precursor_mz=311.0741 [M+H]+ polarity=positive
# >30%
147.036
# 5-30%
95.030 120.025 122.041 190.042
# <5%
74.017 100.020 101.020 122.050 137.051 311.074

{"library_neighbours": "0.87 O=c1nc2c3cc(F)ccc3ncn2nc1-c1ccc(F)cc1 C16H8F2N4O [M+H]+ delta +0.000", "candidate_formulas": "C16H8F2N4O (+0.7 ppm), C7H17ClF2N4O3S (-3.1 ppm), C7H16F2N2O7S (+7.1 ppm); 69 CHNOPSFCl formulas within 10 ppm", "formula": "C16H8F2N4O", "smiles": "O=c1nc2c3ccc(F)cc3ncn2nc1-c1ccc(F)cc1", "instrument": "Bruker timsTOF Pro 2", "collision_energy": "40 eV", "ccs": "163.5"}
